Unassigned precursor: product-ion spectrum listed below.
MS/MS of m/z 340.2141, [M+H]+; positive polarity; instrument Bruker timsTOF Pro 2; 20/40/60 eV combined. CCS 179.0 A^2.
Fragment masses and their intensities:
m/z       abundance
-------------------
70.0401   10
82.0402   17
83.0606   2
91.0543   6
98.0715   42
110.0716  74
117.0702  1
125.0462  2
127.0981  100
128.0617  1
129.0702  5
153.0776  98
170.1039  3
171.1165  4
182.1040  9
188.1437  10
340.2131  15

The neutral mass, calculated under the [M+H]+ assumption, is 340.2141 - 1.0073 = 339.2068 Da.
Even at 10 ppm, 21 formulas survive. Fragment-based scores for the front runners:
C16H26FN5O2 -0.7 ppm, 100%
C19H25N5O +2.7 ppm, 100%
C16H29N5OS -7.2 ppm, 100%
Tie-break: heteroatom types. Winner C19H25N5O (+2.7 ppm, RDBE 10); runner-up C16H26FN5O2 needs more element kinds.
Proposed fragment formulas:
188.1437 C13H18N+, loss of C6H8N4O
182.1040 C7H12N5O+, loss of C12H14
153.0776 C6H9N4O+, loss of C13H17N
127.0981 C5H11N4+, loss of C14H15NO
110.0716 C5H8N3+, loss of C14H18N2O
98.0715 C4H8N3+, loss of C15H18N2O
91.0543 C7H7+, loss of C12H19N5O
82.0402 C3H4N3+, loss of C16H22N2O
70.0401 C2H4N3+, loss of C17H22N2O
Taken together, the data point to CCn1cnnc1CNC(=O)N1CC2CCCCC21c1ccccc1 (C19H25N5O).
